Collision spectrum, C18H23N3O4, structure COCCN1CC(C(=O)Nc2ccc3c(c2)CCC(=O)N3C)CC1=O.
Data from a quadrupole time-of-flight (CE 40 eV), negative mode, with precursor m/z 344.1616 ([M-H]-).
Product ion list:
#m/z|Relative intensity|label
344.162|235|C18H22N3O4-
257.093|602|C14H13N2O3-
256.085|230|
229.098|842|C13H13N2O2-
214.076|54|C12H10N2O2-
201.067|85|C11H9N2O2-
187.051|267|C10H7N2O2-
175.087|686|C10H11N2O-
160.064|1000|
156.067|336|C7H10NO3-
96.045|47|C5H6NO-
82.030|50|C4H4NO-
